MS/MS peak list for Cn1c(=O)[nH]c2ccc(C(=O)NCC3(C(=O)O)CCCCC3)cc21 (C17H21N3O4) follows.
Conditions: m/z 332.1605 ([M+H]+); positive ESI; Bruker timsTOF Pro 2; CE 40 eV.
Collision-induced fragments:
95.0866: 0.06 = C7H11+ | 119.0611: 0.03 = C7H7N2+ | 147.0563: 0.26 = C8H7N2O+ | 149.0719: 0.06 = C8H9N2O+ | 175.0508: 1.00 = C9H7N2O2+
Ion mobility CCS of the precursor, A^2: 183.2
